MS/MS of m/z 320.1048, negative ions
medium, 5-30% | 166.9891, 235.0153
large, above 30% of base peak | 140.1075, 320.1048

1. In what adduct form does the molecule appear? [M-H]-
2. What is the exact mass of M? 321.1123
3. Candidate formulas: C13H18F3N3OS (-0.6 ppm), C11H20F4NO3P (+1.2 ppm), C16H17F2N3S (+3.0 ppm); 26 CHNOPSFCl formulas within 5 ppm
4. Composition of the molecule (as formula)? C13H18F3N3OS
5. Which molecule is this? N-tert-butyl-1-[4-(trifluoromethyl)-1,3-thiazol-2-yl]pyrrolidine-3-carboxamide
6. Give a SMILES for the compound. FC(F)(F)c1csc(N2CCC(C(=O)NC(C)(C)C)C2)n1
7. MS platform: Orbitrap ID-X
8. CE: NCE 20
